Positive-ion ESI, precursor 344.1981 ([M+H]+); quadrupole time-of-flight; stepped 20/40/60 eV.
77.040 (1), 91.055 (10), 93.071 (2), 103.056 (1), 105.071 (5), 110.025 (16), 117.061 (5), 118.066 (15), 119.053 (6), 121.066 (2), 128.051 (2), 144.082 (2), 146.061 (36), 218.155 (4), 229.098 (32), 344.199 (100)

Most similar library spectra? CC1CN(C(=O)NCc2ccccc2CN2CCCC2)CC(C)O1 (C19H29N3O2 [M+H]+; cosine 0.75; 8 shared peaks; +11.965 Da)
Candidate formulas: C13H31Cl2N5O (+0.8 ppm), C19H25N3O3 (+3.6 ppm), C17H27F2N3S (+4.2 ppm), C9H29N9OS2 (-8.2 ppm); 39 CHNOPSFCl formulas within 10 ppm
Give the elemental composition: C19H25N3O3
Give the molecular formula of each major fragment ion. 229.098 C13H13N2O2+, 146.061 C9H8NO+, 110.025 C5H4NO2+
What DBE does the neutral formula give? 9
Predicted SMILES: Cc1cc(C(=O)NCc2ccccc2CN2CC(C)OC(C)C2)no1
